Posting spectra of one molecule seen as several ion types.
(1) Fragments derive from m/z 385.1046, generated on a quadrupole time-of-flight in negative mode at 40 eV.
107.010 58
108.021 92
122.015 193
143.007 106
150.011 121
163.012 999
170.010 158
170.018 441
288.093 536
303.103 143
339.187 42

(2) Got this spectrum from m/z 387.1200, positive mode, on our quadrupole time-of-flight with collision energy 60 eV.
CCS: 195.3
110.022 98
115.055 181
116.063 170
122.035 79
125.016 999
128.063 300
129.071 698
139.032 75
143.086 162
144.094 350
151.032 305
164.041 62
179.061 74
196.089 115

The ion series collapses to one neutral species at 386.1119 from 385.1046 as [M-H]-; 386.1127 from 387.1200 as [M+H]+.
- MolecularFormula: C17H18ClF3N4O
- Dominant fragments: from the [M+H]+ precursor, 164.041 C5H5F3N3+, 122.035 C5H4N3O+
- Give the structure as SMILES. c1(NC(=O)N2CCC(c3cccc(Cl)c3)CC2)cnn(CC(F)(F)F)c1
- Can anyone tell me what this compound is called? 4-(3-chlorophenyl)-N-[1-(2,2,2-trifluoroethyl)-1H-pyrazol-4-yl]piperidine-1-carboxamide
